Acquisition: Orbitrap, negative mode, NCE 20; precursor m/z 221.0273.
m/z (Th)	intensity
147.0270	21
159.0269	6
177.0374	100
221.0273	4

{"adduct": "[M-H]-", "candidate_formulas": "C9H12F2S2 (-1.2 ppm), C6H11ClN4OS (+1.7 ppm), C11H10O3S (-2.2 ppm), C8H8F2O5 (+2.7 ppm), C6H10F4O2S (+3.7 ppm); 9 CHNOPSFCl formulas within 5 ppm", "formula": "C11H10O3S", "fragments": "177.0374 C10H9OS-; 159.0269 C10H7S-; 147.0270 C9H7S-", "neutral_losses": "CO2 (carbon dioxide) to 177.0374", "groups": "carboxylic acid, methoxy, benzene ring, thiophene", "smiles": "COCc1c(C(=O)O)sc2ccccc12"}
